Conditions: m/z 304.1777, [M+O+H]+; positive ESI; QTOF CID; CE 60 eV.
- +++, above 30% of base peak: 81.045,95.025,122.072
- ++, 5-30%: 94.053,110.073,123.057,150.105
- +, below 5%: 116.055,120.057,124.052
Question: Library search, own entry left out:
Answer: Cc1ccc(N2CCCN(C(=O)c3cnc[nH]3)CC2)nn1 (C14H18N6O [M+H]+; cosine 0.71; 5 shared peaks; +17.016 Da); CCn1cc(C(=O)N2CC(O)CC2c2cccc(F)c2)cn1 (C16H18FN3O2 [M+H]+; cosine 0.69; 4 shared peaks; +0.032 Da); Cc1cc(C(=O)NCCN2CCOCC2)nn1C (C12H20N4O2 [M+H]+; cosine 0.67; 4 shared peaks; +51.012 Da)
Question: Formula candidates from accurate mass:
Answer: C12H22FN5O2 (-0.9 ppm), C15H21N5O (+3.1 ppm), C9H23F2N5O3 (-4.8 ppm), C14H25NO5 (+7.8 ppm), C12H25N5OS (-8.6 ppm); 10 CHNOPSFCl formulas within 10 ppm
Question: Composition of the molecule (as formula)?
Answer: C15H21N5O
Question: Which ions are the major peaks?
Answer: 123.057 C6H7N2O+; 122.072 C6H8N3+; 95.025 C4H3N2O+; 94.053 C5H6N2+; 81.045 C4H5N2+
Question: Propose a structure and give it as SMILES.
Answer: CCn1cc(C2OCCC2CNc2ccnc(C)n2)cn1
